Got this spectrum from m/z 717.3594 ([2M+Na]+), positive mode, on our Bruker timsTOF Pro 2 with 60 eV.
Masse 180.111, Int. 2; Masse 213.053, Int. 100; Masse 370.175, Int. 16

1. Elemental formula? C18H25N3O4
2. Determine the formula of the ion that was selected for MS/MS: C36H50N6NaO8+
3. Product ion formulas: 370.175 C18H25N3NaO4+, 213.053 C11H10NaO3+
4. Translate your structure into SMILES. CN(C)C(=O)N1CCN(C(=O)c2ccc3c(c2O)OC(C)(C)C3)CC1
